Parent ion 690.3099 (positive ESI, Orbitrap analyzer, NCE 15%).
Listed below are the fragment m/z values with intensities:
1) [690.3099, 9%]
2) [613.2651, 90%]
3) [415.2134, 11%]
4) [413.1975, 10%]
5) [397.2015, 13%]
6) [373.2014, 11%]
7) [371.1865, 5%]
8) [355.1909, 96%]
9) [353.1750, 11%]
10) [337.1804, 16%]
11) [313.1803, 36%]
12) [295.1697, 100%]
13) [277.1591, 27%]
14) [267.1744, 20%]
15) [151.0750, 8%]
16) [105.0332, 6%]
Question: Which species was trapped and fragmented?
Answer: [M+NH4]+
Question: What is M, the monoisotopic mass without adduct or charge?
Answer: 672.2782
Question: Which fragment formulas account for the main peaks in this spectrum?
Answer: 613.2651 C33H41O11+; 415.2134 C24H31O6+; 397.2015 C24H29O5+
Question: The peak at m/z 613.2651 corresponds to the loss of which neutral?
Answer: C2H7NO2
Question: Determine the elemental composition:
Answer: C35H44O13
Question: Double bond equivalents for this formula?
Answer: 14
Question: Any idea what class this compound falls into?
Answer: Prenol lipids / Diterpenoids
Question: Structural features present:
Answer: ester, ketone, alcohol, benzene ring
Question: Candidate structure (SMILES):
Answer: CC(=O)OC1C2(O)CC(C)C(OC(=O)c3ccccc3)C2C(OC(=O)CO)C2(OC(C)=O)CC3C(=O)C(C)(C)CC3C1(C)C2OC(C)=O
Question: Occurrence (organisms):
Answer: Euphorbia paralias
